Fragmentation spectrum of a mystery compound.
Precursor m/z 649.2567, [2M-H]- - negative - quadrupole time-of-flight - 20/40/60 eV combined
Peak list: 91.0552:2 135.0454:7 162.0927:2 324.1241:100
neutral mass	325.1314
precursor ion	C38H37N2O8-
formula	C19H19NO4
smiles	CC(NC(=O)Cc1cccc(C(=O)O)c1)C1COc2ccccc21
